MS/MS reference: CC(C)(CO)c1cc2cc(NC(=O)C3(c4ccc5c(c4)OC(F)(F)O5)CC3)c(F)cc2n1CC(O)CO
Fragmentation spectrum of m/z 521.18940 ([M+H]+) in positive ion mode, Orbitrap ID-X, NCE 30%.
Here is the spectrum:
- MAJOR (30-100%): 449.13141 [C22H20F3N2O5+]
- MODERATE (5-30%): 197.04099 [C10H7F2O2+] 291.11444 [C15H16FN2O3+] 503.17825 [C26H26F3N2O5+]
- MINOR (0-5%): 131.04942 [C9H7O+] 217.07793 223.08849 224.09575 [C11H13FN2O2+]
